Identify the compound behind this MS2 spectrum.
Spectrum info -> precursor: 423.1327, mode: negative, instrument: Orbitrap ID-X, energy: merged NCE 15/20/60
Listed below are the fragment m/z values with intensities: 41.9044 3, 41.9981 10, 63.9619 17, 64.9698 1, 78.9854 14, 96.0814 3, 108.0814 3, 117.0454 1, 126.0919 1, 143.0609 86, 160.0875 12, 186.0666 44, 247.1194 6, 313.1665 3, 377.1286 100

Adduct [M+HCOO]- -> M = 423.1327 - 44.9982 = 378.1345 Da
We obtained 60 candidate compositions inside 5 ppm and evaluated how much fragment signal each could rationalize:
C18H15FN8O -2.1 ppm, 88%
C12H23ClN8O2S -2.2 ppm, 85%
C20H18F4N2O -2.7 ppm, 84%
C17H22N4O4S -4.4 ppm, 99%
Unlike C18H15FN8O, C17H22N4O4S can explain m/z 63.9619, namely as O2S-.
C17H22N4O4S accounts for the largest share of fragment intensity and is selected (-4.4 ppm, RDBE 9).
Going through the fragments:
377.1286 C17H21N4O4S-, loss of formic acid from the adduct (CH2O2)
186.0666 C10H8N3O-, loss of C8H15NO5S
160.0875 C9H10N3-, loss of C9H13NO6S
108.0814 C7H10N-, loss of C11H13N3O6S
78.9854 CH3O2S-, loss of C17H20N4O4
63.9619 O2S-, loss of C18H23N4O4
41.9981 CNO-, loss of C17H23N3O5S; cyanate
Product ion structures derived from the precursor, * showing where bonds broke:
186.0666 *C(=O)NC(C)c1nc2ccccc2[nH]1
160.0875 *NC(C)c1nc2ccccc2[nH]1
Formula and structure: C17H22N4O4S; CC(NC(=O)N1CCOC2(CCS(=O)(=O)C2)C1)c1nc2ccccc2[nH]1
